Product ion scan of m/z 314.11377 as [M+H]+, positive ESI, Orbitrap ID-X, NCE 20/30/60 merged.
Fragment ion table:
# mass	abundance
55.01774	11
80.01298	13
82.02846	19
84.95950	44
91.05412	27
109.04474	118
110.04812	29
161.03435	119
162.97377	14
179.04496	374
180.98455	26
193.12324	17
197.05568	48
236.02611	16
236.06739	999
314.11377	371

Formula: C16H15N3O4
Smiles: Cn1c(=O)c2c(=O)c(Cc3ccccc3)c(O)[nH]c2n(C)c1=O
